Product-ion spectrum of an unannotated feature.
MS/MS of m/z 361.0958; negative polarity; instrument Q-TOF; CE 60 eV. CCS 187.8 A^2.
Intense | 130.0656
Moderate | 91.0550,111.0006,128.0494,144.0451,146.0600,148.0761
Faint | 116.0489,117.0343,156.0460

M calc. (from [M+HCOO]-): 361.0958 - 44.9982 = 316.0976 Da
Mass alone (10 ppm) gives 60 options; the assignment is C17H17ClN2O2, error -0.8 ppm, RDBE 10.
Top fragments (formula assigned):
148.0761 C9H10NO-, loss of C9H8ClNO3
146.0600 C9H8NO-, loss of C9H10ClNO3
144.0451 C9H6NO-, loss of C9H12ClNO3
130.0656 C9H8N-, loss of C9H10ClNO4
128.0494 C9H6N-, loss of C9H12ClNO4
Structural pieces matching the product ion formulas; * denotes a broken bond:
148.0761 *NC1c2ccccc2CC1O
146.0600 *NC1c2ccccc2CC1O
130.0656 *NC1c2ccccc2CC1*
128.0494 *NC1c2ccccc2CC1*
Annotation: O=C(NCc1cccc(Cl)c1)NC1c2ccccc2CC1O, C17H17ClN2O2
Stereochemistry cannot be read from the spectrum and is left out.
